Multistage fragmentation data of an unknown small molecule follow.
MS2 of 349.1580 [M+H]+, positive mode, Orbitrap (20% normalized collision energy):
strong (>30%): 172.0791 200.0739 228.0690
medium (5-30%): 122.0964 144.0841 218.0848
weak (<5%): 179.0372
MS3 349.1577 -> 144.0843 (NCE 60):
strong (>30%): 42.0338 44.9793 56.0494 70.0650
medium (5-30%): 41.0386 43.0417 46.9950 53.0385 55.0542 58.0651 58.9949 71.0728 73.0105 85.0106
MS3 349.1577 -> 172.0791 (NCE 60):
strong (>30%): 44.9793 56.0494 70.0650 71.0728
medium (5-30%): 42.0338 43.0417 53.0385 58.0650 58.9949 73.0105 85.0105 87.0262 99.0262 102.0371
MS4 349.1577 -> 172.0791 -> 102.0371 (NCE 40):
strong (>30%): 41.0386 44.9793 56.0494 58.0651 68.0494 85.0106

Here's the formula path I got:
C18H25N2O3S+ -(C11H11NO3)-> C7H14NS+
C18H25N2O3S+ -(C10H11NO2)-> C8H14NOS+ -(C4H6O)-> C4H8NS+
Which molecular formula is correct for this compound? C18H24N2O3S. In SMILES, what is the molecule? CCC1SC(CC)C(=O)N(CC(=O)Nc2cccc(C)c2C)C1=O.
